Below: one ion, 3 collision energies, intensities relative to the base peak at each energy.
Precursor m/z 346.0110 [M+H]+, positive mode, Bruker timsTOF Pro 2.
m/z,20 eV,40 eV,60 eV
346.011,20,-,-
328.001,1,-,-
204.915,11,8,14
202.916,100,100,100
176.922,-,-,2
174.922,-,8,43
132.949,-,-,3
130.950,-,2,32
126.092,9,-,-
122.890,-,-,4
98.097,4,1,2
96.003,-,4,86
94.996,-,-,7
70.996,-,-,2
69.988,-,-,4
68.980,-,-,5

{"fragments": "202.916 C6H4BrOS+; 174.922 C5H4BrS+; 96.003 C5H4S+", "formula": "C13H16BrNO3S", "smiles": "C1(C)CCC(C(=O)O)CN1C(=O)c1cc(C)sc1Br"}
